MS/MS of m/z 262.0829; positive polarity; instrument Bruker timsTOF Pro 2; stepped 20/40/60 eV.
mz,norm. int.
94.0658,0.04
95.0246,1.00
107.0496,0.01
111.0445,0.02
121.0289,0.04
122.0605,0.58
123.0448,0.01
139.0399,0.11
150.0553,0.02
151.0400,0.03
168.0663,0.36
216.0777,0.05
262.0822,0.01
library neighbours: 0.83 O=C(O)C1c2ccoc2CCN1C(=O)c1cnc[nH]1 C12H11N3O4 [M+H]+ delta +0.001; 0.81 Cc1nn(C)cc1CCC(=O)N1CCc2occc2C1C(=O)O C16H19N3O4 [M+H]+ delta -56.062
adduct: [M+H]+
candidate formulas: C7H14F3N3O2S (-1.0 ppm), C12H11N3O4 (+2.6 ppm), C11H16ClNO4 (-4.5 ppm), C7H17FNO6P (-8.2 ppm), C11H14F2NO2P (+10.0 ppm); 27 CHNOPSFCl formulas within 10 ppm
formula: C12H11N3O4
smiles: O=C(O)C1c2ccoc2CCN1C(=O)c1cn[nH]c1
name: 5-(1H-pyrazole-4-carbonyl)-4H,5H,6H,7H-furo[3,2-c]pyridine-4-carboxylic acid
